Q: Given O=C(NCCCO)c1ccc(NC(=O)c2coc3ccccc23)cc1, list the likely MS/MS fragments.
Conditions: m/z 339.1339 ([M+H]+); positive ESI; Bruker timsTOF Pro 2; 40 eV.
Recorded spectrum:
above 30% of base peak	120.0449
5-30%	92.0499,177.1029
below 5%	145.0291
CCS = 184.6
